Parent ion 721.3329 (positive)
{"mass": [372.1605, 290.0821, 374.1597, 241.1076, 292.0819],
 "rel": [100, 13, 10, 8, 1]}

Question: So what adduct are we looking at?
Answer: [2M+Na]+
Question: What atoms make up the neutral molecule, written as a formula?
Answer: C19H27NO3S
Question: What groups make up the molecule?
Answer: amide, benzene ring
Question: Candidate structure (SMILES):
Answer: O=C(COCC1CC1)Nc1cccc(CS(=O)C2CCCCC2)c1
Question: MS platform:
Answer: Bruker timsTOF Pro 2
Question: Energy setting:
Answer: 40 eV
Question: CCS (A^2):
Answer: 276.2
